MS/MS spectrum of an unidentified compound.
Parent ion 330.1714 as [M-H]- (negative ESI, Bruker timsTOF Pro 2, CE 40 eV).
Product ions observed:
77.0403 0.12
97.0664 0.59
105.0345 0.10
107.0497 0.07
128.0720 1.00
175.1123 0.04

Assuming [M-H]-, subtracting the adduct gives 330.1714 + 1.0073 = 331.1787 Da for the neutral.
A 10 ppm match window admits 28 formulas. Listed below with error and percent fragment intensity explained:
C19H25NO4 +1.0 ppm, 100%
C12H25N7O2S -1.1 ppm, 100%
C16H26FNO5 -2.5 ppm, 100%
C15H21N7O2 +9.1 ppm, 100%
Both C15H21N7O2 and C19H25NO4 rationalize the MS/MS pattern to the same extent, and the correct formula is C19H25NO4 (+1.0 ppm, RDBE 8).
Explaining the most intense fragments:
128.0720 C6H10NO2-, loss of C13H14O2
107.0497 C7H7O-, loss of C12H17NO3
105.0345 C7H5O-, loss of C12H19NO3
97.0664 C6H9O-, loss of C13H15NO3
77.0403 C6H5-, loss of C13H19NO4
Fragment-to-structure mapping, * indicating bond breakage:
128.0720 *N1CCCC(C(=O)O)C1
107.0497 *OC(*)c1ccccc1
105.0345 *OC(*)c1ccccc1
97.0664 *C(*)OC1CCCC1
These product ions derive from O=C(O)C1CCCN(C(=O)C(OC2CCCC2)c2ccccc2)C1, molecular formula C19H25NO4.
